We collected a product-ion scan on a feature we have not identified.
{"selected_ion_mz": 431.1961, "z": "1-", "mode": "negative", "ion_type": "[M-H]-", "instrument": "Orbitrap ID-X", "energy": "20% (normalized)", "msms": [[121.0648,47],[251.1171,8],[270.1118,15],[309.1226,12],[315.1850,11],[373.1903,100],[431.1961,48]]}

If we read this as [M-H]-, the neutral should be 431.1961 + 1.0073 = 432.2034 Da.
Accurate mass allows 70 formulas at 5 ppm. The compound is C26H28N2O4 (-3.5 ppm, 14 rings plus double bonds).
Reading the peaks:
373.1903 C24H25N2O2-, loss of C2H2O2
309.1226 C18H17N2O3-, loss of C8H10O
251.1171 C16H15N2O-, loss of C10H12O3
121.0648 C8H9O-, loss of C18H18N2O3
All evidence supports C26H28N2O4 with the connectivity Cc1cccc(C)c1OCC(=O)Nc1cccc(NC(=O)COc2c(C)cccc2C)c1.
